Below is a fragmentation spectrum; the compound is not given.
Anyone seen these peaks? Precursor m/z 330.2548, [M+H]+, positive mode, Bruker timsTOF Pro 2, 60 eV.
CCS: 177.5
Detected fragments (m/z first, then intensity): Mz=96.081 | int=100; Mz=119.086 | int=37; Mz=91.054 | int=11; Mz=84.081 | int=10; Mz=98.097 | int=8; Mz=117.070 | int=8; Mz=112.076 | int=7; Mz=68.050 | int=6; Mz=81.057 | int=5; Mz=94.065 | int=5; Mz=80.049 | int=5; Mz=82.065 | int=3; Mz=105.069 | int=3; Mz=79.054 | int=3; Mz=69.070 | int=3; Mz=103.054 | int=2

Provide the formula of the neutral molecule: C20H31N3O. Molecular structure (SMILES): Cc1ccccc1CCNC(=O)CN1CCCC1CN1CCCC1.
